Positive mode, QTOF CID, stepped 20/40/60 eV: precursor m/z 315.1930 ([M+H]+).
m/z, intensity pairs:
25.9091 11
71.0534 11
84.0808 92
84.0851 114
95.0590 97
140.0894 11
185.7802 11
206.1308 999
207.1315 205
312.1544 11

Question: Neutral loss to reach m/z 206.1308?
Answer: C5H7N3
Question: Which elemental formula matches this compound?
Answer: C16H22N6O
Question: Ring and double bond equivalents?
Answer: 9
Question: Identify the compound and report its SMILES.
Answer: Cn1cc(CC(=O)N2CCCC2Cn2cc(C3CC3)nn2)cn1
